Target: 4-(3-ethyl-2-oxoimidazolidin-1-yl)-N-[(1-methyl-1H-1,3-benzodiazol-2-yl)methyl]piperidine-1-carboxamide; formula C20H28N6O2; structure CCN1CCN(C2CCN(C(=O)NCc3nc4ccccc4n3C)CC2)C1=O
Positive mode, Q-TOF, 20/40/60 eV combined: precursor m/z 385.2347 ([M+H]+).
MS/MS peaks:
84.0811 = 0.12
115.0872 = 0.07
145.0767 = 1.00
153.1027 = 0.03
181.1338 = 0.03
188.0826 = 0.94
198.1609 = 0.96
385.2353 = 0.14
